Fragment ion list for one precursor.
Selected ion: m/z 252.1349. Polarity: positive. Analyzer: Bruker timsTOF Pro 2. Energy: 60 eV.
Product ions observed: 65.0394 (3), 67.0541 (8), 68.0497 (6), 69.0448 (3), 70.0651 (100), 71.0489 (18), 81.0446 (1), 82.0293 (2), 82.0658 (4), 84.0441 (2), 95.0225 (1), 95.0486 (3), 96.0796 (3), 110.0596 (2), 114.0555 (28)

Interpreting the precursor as [M+H]+ gives M = 252.1349 - 1.0073, i.e. 251.1276 Da.
Exam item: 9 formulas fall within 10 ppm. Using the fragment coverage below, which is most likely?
C9H18FN3O4 -2.0 ppm, 96%
C12H17N3O3 +2.5 ppm, 100%
C7H18ClN7O +5.9 ppm, 94%
Formula C12H17N3O3 matches the most product ion signal (+2.5 ppm, 6 rings plus double bonds).
Key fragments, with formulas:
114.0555 C5H8NO2+, loss of C7H10N2O
96.0796 C6H10N+, loss of C6H8N2O3
82.0658 C5H8N+, loss of C7H10N2O3
71.0489 C4H7O+, loss of C8H11N3O2
70.0651 C4H8N+, loss of C8H10N2O3; pyrrolinium (proline/pyrrolidine immonium)
68.0497 C4H6N+, loss of C8H12N2O3
67.0541 C5H7+, loss of C7H11N3O3
Suggested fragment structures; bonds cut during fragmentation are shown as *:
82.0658 *CC1CCCN1*
70.0651 *C1CCCN1*
68.0497 *C1CCCN1*
Result: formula C12H17N3O3, SMILES O=C(O)CC1CCCN1C(=O)CCn1ccnc1
